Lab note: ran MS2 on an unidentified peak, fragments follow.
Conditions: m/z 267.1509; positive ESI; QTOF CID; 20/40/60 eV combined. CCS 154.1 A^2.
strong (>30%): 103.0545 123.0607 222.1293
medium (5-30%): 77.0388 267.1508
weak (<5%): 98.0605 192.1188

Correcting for [M+H]+, the parent compound comes out at 267.1509 - 1.0073 = 266.1436 Da.
Considering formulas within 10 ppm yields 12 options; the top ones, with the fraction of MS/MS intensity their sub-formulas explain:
C15H23O2P +0.2 ppm, 32%
C14H19FN2O2 +2.1 ppm, 100%
C14H22N2OS -6.2 ppm, 33%
C17H18N2O +6.4 ppm, 33%
C7H16F2N8O +7.9 ppm, 48%
The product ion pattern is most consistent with C14H19FN2O2 (mass error +2.1 ppm, RDBE 6).
Fragment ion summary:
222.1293 C13H17FNO+, loss of formamide (or NH3 + CO) (CH3NO)
123.0607 C8H8F+, loss of C6H12N2O2
103.0545 C8H7+, loss of C6H13FN2O2
77.0388 C6H5+, loss of C8H15FN2O2; phenyl
Fragment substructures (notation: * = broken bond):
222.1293 *C1C(C)OCCN1CCc1ccccc1F
123.0607 *CCc1ccccc1F
103.0545 *CCc1ccccc1*
77.0388 *c1ccccc1*
Note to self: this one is CC1OCCN(CCc2ccccc2F)C1C(N)=O, C14H19FN2O2.
